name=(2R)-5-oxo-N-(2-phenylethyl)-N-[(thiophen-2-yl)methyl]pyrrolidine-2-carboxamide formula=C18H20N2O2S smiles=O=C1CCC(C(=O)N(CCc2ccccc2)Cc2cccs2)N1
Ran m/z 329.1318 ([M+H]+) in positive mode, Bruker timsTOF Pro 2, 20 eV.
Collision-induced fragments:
245.1293:83[C14H17N2O2+] 134.0968:248[C9H12N+] 98.0626:32 98.0255:33 97.0115:999[C5H5S+]
